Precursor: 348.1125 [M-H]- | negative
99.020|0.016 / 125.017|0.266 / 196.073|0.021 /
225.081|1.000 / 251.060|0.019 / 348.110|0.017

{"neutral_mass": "349.1193", "candidate_formulas": "C17H20ClN3O3 (+1.3 ppm), C12H21Cl2N7O (+3.8 ppm), C8H25ClN7O2PS (-5.4 ppm), C13H24N3O4PS (-7.8 ppm), C9H21ClFN5O6 (+9.6 ppm); 80 CHNOPSFCl formulas within 10 ppm", "formula": "C17H20ClN3O3", "fragments": "225.081 C11H14ClN2O-; 125.017 C7H6Cl-", "groups": "amide, urea, benzene ring, furan, aryl chloride", "smiles": "c1(CNC(=O)NCC(=O)NC(C)Cc2cccc(Cl)c2)ccco1", "instrument": "Bruker timsTOF Pro 2", "collision_energy": "20 eV", "ccs": "183.9"}
